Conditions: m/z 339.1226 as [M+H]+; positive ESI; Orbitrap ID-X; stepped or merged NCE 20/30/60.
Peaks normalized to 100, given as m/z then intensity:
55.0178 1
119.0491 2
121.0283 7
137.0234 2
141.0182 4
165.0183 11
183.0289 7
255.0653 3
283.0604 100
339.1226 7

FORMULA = C20H18O5
NAME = Wighteone
SMILES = CC(C)=CCc1c(O)cc2occ(-c3ccc(O)cc3)c(=O)c2c1O
